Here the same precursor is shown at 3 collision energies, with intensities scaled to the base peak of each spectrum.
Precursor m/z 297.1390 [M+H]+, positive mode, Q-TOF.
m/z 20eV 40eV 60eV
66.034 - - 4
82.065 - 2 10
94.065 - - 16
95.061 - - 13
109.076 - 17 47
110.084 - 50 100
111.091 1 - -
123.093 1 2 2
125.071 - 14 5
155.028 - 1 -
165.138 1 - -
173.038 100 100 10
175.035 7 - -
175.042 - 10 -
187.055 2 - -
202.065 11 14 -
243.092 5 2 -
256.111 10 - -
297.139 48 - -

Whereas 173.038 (C6H9N2O2S+) is the most intense fragment under gentle conditions, 110.084 (C6H10N2+) prevails under harsh ones.
{"fragments": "202.065 C7H12N3O2S+; 173.038 C6H9N2O2S+; 110.084 C6H10N2+; 109.076 C6H9N2+; 95.061 C5H7N2+; 94.065 C6H8N+", "formula": "C13H20N4O2S", "name": "N-(2-cyanoethyl)-N-(cyclopropylmethyl)-1,3,5-trimethyl-1H-pyrazole-4-sulfonamide", "smiles": "Cc1nn(C)c(C)c1S(=O)(=O)N(CCC#N)CC1CC1"}
